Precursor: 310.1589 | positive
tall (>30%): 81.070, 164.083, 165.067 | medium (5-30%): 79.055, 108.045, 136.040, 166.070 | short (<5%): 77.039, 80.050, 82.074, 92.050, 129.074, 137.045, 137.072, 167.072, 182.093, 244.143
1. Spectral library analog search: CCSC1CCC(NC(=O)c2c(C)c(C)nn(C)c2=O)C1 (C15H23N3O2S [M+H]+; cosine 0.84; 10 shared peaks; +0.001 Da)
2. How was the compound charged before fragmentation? [M+H]+
3. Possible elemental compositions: C15H20F5N (+0.1 ppm), C15H23N3O2S (+1.7 ppm), C14H25ClFNO3 (+3.0 ppm), C15H20FN3O3 (+8.9 ppm); 26 CHNOPSFCl formulas within 10 ppm
4. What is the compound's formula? C15H23N3O2S
5. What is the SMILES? CSC1CCCC(NC(=O)c2c(C)c(C)nn(C)c2=O)C1
6. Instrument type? Bruker timsTOF Pro 2
7. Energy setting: 40 eV
8. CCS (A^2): 175.4
